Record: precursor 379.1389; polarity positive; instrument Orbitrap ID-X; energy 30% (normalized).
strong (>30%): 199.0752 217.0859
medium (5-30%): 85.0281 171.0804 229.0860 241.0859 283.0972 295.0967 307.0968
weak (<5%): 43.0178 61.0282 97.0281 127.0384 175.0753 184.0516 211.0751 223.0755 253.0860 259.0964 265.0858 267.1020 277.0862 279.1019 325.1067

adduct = [M+H]+
neutral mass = 378.1315
precursor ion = C19H23O8+
formula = C19H22O8
rdbe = 9
groups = ketone; phenol; alcohol; glycoside; benzene ring
smiles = CC(=O)c1c(C)cc2cccc(O)c2c1OC1OC(CO)C(O)C(O)C1O
